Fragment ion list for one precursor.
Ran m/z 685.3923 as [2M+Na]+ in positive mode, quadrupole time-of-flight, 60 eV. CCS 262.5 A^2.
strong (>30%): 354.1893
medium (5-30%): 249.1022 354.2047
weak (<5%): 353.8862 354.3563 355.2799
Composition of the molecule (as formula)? C17H25N5O2
What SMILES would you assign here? c1cc(C(=O)NC2CCCCC2Cc2n[nH]c(=O)n2C)c(C)n1C
